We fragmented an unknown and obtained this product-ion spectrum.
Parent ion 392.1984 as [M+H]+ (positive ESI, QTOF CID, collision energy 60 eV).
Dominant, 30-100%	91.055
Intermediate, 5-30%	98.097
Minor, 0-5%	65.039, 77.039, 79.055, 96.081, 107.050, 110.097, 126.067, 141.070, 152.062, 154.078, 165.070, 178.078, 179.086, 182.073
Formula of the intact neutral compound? C23H25N3O3. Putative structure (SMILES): O=C(COc1ccccc1Cc1ccccc1)N1CCCCCC1c1ncon1.
